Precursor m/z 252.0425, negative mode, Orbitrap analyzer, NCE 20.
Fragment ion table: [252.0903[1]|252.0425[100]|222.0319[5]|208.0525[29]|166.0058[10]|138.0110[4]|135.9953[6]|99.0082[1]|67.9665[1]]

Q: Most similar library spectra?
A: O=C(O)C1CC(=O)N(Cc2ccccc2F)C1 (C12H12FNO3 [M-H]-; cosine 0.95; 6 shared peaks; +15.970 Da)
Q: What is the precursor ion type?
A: [M-H]-
Q: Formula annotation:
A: C12H12ClNO3
Q: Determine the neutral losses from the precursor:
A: CH2O (formaldehyde) to 222.0319, CO2 (carbon dioxide) to 208.0525
Q: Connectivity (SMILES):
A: O=C(O)C1CC(=O)N(Cc2ccc(Cl)cc2)C1
